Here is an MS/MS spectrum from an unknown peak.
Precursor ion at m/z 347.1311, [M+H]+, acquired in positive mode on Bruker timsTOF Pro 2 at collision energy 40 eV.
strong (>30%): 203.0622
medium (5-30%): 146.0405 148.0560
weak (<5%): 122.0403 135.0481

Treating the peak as [M+H]+ leaves a neutral of 347.1311 - 1.0073 = 346.1238 Da.
Formula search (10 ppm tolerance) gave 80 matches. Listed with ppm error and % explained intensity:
C17H16F2N4O2 -0.9 ppm, 100%
C12H17ClF2N8 +1.6 ppm, 100%
C20H15FN4O +2.4 ppm, 100%
Fragment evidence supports C20H15FN4O and C17H16F2N4O2 equally; accepted formula C20H15FN4O at +2.4 ppm with RDBE 15.
My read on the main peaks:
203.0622 C11H8FN2O+, loss of C9H8N2
146.0405 C9H5FN+, loss of C11H11N3O
Answer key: 1-[1-(4-fluorophenyl)-4-methyl-1H-pyrazole-3-carbonyl]-2,3-dihydro-1H-indole-6-carbonitrile (C20H15FN4O); SMILES Cc1cn(-c2ccc(F)cc2)nc1C(=O)N1CCc2ccc(C#N)cc21
